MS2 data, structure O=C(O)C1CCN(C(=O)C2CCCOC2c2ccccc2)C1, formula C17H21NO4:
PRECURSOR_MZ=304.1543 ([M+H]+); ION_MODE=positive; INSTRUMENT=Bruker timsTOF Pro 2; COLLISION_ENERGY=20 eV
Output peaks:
116.071 29% C5H10NO2+, 129.070 9% C10H9+, 142.051 96% C6H8NO3+, 145.066 20% C10H9O+, 145.102 10% C11H13+, 189.092 11% C12H13O2+, 204.103 16% C12H14NO2+, 304.155 100% C17H22NO4+
